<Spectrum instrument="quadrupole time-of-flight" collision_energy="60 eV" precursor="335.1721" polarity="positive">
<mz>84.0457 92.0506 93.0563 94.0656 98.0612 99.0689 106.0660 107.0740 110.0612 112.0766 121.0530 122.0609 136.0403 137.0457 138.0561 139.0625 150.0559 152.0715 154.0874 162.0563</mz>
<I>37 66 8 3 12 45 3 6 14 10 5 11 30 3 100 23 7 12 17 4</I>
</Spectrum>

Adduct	[M+H]+
Formula	C16H22N4O4
Fragments	154.0874 C8H12NO2+; 138.0561 C7H8NO2+; 136.0403 C7H6NO2+; 92.0506 C6H6N+; 84.0457 C4H6NO+
Groups	methoxy, tertiary amine, pyridine, morpholine
Smiles	COc1ccnc(CN2CCOC(C)C2c2nc(C)no2)c1OC
